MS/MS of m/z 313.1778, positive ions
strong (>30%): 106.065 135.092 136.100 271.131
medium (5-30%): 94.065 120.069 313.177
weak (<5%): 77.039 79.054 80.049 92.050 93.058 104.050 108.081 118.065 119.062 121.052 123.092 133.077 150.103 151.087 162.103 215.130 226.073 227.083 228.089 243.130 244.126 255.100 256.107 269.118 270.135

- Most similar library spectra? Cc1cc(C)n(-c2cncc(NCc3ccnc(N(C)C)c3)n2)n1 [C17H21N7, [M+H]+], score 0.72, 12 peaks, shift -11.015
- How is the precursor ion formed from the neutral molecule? [M+H]+
- Which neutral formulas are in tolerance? C16H20N6O (+2.1 ppm), C14H30FO2PS (+5.5 ppm), C15H24N2O5 (+6.4 ppm), C13H26F2N2O2S (+7.1 ppm); 31 CHNOPSFCl formulas within 10 ppm
- Suggest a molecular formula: C16H20N6O
- Formula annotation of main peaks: 271.131 C13H15N6O+; 228.089 C11H10N5O+; 136.100 C8H12N2+; 135.092 C8H11N2+; 120.069 C7H8N2+; 106.065 C7H8N+; 94.065 C6H8N+; 80.049 C5H6N+
- Elucidated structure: CC(C)n1ncc2c(=O)n(Cc3ccnc(N(C)C)c3)cnc21
- MS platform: Bruker timsTOF Pro 2
- Energy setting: 40 eV
- CCS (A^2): 180.5
